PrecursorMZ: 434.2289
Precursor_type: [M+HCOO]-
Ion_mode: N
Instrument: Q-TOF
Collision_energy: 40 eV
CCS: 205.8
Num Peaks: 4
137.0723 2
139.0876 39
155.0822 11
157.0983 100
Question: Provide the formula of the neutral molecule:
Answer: C21H31N3O4
Question: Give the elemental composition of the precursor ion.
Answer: C22H32N3O6-
Question: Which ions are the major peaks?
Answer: 157.0983 C7H13N2O2-; 155.0822 C7H11N2O2-; 139.0876 C7H11N2O-
Question: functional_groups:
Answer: amide, alcohol, urea, benzene ring, pyrrolidine
Question: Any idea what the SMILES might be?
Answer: CNC(=O)CC1CN(C(=O)NCc2cccc(COC3CCCC3)c2)CC1O
